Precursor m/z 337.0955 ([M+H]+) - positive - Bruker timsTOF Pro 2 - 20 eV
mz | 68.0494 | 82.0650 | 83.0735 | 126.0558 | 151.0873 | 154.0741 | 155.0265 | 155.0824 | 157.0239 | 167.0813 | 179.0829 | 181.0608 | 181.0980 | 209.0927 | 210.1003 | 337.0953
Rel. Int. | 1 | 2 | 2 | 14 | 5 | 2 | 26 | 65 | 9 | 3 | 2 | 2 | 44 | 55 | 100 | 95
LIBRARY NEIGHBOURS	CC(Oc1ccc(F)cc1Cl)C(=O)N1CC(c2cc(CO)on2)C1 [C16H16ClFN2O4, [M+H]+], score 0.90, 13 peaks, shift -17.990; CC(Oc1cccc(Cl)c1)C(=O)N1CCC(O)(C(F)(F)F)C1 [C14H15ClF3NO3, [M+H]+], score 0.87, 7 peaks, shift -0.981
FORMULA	C16H17ClN2O4
RDBE	9
SMILES	CC(Oc1ccccc1Cl)C(=O)N1CC(c2cc(CO)on2)C1
NAME	2-(2-chlorophenoxy)-1-{3-[5-(hydroxymethyl)-1,2-oxazol-3-yl]azetidin-1-yl}propan-1-one
